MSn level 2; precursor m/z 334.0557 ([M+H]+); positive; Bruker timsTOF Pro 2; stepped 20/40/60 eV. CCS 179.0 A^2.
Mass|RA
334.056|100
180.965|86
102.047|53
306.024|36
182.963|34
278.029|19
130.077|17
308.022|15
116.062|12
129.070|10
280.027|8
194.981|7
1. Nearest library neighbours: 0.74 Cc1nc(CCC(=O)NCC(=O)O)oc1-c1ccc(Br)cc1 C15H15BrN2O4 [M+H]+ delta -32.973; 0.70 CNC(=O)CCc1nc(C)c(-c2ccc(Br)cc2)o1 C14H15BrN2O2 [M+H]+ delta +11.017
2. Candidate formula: C15H16BrN3O
3. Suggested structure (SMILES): Cn1cc(NC(=O)C2(c3ccc(Br)cc3)CCC2)cn1
